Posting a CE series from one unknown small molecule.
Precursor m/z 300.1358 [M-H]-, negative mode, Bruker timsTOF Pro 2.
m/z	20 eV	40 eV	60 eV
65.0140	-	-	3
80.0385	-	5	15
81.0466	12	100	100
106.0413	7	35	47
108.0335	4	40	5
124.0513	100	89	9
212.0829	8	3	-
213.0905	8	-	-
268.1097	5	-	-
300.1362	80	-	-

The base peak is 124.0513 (C5H6N3O-) when the collision energy is low and 81.0466 (C4H5N2-) when it is high.
Assigned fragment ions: 124.0513 C5H6N3O-; 108.0335 C5H4N2O-; 106.0413 C5H4N3-; 81.0466 C4H5N2-; 80.0385 C4H4N2-. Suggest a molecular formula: C16H19N3O3. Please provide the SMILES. COC(=O)C(C)C(NC(=O)c1cn[nH]c1C)c1ccccc1.
